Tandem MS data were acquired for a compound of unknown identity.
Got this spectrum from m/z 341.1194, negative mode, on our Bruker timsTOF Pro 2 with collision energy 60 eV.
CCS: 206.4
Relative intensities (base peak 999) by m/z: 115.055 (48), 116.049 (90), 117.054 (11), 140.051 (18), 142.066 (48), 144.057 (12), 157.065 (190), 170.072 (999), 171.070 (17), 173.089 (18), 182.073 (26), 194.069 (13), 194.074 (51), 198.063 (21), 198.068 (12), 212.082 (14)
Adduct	[M-H]-
Formula	C16H18N6OS
Smiles	c1cccc(-c2nc(C3CC(O)CN3c3nc(CC)ns3)n[nH]2)c1
